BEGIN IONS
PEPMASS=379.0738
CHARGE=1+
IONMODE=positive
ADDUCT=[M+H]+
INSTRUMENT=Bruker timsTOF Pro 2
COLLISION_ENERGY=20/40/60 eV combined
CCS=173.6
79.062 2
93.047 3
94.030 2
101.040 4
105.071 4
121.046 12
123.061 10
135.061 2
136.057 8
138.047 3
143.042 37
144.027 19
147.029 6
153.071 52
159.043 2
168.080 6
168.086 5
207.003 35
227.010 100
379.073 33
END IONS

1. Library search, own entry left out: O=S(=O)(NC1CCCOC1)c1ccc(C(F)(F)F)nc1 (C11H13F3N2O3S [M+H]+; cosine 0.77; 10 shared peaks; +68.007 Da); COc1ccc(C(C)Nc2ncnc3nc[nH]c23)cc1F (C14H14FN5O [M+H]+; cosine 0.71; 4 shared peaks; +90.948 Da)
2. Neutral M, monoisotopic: 378.0661
3. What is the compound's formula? C15H14F4N2O3S
4. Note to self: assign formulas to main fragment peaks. 227.010 C6H6F3N2O2S+, 207.003 C6H5F2N2O2S+, 153.071 C9H10FO+
5. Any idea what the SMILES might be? COCC(NS(=O)(=O)c1ccc(C(F)(F)F)nc1)c1ccc(F)cc1
